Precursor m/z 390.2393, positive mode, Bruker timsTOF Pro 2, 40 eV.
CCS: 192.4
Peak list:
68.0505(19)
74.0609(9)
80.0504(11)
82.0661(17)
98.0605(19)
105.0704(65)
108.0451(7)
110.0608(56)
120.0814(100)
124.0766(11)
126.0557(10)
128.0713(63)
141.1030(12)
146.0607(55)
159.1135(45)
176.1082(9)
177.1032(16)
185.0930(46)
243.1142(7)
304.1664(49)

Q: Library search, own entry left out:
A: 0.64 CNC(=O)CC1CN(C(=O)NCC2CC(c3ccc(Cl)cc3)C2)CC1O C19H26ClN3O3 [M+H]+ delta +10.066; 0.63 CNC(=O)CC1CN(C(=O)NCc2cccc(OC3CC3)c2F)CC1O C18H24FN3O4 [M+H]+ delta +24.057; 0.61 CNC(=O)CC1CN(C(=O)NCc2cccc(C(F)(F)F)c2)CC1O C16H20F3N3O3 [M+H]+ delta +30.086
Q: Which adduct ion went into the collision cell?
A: [M+H]+
Q: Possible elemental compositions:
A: C21H31N3O4 (+1.5 ppm), C14H28F5N7 (-1.6 ppm), C19H36FN3S2 (-3.7 ppm); 42 CHNOPSFCl formulas within 10 ppm
Q: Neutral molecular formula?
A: C21H31N3O4
Q: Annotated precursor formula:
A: C21H32N3O4+
Q: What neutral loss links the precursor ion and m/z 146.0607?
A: C12H24N2O3
Q: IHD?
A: 8
Q: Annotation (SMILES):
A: CNC(=O)CC1CN(C(=O)NCc2cccc(COC3CCCC3)c2)CC1O
